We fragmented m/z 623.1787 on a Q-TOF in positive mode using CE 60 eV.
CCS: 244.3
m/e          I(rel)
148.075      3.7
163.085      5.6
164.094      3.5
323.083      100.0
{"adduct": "[2M+Na]+", "formula": "C13H17FN2O3S", "smiles": "CC(C(=O)N1CCC(N)C1)S(=O)(=O)c1ccc(F)cc1", "name": "1-[(3R)-3-aminopyrrolidin-1-yl]-2-(4-fluorobenzenesulfonyl)propan-1-one"}
